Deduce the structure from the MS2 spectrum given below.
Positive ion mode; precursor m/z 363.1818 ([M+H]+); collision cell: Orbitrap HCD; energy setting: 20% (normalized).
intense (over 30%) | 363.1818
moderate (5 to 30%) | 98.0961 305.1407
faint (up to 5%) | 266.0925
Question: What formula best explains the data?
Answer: C21H22N4O2
Question: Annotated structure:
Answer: CC1CN(C(=O)c2nc(-c3ccccc3)n(-c3ccccc3)n2)CC(C)O1
